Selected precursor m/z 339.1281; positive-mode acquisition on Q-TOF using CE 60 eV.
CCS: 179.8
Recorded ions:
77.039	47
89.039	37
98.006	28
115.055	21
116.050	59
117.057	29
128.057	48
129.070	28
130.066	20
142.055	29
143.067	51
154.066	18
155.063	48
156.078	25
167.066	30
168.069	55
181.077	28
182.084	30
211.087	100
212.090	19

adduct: [M+H]+
formula: C18H18N4OS
groups: amide; benzene ring; pyrazole; thiazole
smiles: CN(Cc1cscn1)C(=O)c1cc(C2CC2)nn1-c1ccccc1
